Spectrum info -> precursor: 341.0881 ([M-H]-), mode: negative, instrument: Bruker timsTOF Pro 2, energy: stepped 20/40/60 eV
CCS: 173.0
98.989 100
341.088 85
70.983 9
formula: C17H15FN4OS
smiles: CN(C(=O)c1ccc(CSc2nnc[nH]2)cc1)c1ccc(F)cc1
name: N-(4-fluorophenyl)-N-methyl-4-[(4H-1,2,4-triazol-3-ylsulfanyl)methyl]benzamide
